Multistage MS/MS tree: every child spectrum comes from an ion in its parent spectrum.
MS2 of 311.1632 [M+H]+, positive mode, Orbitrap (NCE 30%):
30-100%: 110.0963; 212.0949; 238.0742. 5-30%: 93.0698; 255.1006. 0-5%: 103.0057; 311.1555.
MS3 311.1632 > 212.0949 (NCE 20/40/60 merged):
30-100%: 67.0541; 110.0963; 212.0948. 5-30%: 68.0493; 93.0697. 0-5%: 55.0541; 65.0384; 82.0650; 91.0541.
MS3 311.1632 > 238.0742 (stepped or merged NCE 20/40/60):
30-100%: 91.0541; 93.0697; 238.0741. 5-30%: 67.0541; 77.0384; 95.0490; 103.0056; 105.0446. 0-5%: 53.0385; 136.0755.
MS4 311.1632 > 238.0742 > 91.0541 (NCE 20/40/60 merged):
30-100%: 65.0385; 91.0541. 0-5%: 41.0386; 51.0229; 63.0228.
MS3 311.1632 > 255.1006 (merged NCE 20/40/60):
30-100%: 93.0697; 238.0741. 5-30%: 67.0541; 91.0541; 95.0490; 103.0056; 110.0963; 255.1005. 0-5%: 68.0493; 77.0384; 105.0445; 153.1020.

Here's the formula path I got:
C15H24ClN4O+ -(C5H9NO)-> C10H15ClN3+
C15H24ClN4O+ -(C4H11N)-> C11H13ClN3O+ -(C4H6ClN3O)-> C7H7+
C15H24ClN4O+ -(C4H8)-> C11H16ClN4O+
Question: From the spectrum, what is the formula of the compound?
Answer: C15H23ClN4O
Question: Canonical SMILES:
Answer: CC(C)(C)NC(=O)N1C2CCC1CC(n1cc(Cl)cn1)C2
